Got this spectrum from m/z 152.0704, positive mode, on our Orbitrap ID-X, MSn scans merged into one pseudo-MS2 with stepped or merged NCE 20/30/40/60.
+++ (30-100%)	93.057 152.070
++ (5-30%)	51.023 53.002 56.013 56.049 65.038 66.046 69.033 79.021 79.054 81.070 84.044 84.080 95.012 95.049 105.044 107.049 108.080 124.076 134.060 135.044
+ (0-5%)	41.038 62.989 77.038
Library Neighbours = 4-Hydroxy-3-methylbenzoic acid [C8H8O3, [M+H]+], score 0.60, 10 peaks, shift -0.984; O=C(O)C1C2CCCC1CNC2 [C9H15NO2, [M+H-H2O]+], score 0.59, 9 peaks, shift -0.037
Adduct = [M+H-H2O]+
Neutral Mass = 169.0739
Formula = C8H11NO3
Precursor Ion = C8H10NO2+
Smiles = O=C(O)C1(C(=O)NC2CC2)CC1
Name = 1-(cyclopropylcarbamoyl)cyclopropane-1-carboxylic acid
